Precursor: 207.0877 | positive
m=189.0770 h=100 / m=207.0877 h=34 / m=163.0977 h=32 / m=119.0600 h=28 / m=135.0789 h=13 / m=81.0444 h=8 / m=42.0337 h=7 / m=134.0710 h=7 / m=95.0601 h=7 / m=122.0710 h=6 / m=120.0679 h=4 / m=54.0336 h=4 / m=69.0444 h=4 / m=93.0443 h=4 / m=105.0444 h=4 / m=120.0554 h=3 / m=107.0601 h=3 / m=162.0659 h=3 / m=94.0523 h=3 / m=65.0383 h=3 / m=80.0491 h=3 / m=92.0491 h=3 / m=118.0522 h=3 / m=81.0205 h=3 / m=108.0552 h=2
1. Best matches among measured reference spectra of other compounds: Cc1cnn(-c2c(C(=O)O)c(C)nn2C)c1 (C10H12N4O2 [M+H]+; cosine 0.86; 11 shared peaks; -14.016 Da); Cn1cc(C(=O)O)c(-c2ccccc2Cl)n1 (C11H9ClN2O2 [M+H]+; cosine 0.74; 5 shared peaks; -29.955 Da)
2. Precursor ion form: [M+H]+
3. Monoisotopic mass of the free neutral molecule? 206.0804
4. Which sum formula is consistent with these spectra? C9H10N4O2
5. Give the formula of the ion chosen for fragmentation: C9H11N4O2+
6. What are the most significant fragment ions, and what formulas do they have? 189.0770 C9H9N4O+, 163.0977 C8H11N4+, 81.0444 C4H5N2+
7. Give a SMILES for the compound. Cc1nn(C)c(-n2cccn2)c1C(=O)O
8. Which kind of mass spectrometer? Orbitrap ID-X
9. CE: merged NCE 20/30/60
